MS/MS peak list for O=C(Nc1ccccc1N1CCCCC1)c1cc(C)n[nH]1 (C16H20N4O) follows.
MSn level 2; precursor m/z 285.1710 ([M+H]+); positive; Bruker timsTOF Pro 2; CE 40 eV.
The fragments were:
83.0606 4 C4H7N2+
95.0609 7
109.0401 100 C5H5N2O+
111.0554 4 C5H7N2O+
119.0607 4 C7H7N2+
121.0757 3 C7H9N2+
130.0655 4 C9H8N+
145.0765 2 C9H9N2+
147.0921 5 C9H11N2+
171.0922 31 C11H11N2+
173.1076 12 C11H13N2+
175.1237 20 C11H15N2+
177.1392 13 C11H17N2+
185.1078 3 C12H13N2+
199.0979 3 C11H11N4+
211.0981 3 C12H11N4+
267.1610 6 C16H19N4+
Collision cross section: 166.0
